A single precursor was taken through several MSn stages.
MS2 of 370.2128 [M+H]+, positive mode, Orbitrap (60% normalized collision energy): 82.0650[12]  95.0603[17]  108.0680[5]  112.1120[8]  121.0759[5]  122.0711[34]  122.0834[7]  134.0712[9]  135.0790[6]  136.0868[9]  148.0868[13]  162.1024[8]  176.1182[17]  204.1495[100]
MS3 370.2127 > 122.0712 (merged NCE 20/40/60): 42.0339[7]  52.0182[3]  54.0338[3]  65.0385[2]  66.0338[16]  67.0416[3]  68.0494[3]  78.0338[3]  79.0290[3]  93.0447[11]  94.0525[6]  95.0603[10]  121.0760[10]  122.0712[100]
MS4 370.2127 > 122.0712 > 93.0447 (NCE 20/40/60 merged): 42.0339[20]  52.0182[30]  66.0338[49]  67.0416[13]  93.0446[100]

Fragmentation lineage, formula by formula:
C21H28N3O3+ -(C15H20O3)-> C6H8N3+ -(CH3N)-> C5H5N2+
- Formula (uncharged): C21H27N3O3
- Chemical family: Benzoic acids and derivatives
- Tentative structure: CCOC(=O)c1ccc(OCCC2CCN(c3ccc(C)nn3)CC2)cc1
- Name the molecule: Pirodavir
